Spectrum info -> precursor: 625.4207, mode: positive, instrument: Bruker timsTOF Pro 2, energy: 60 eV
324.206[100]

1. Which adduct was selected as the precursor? [2M+Na]+
2. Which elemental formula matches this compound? C18H27N3O
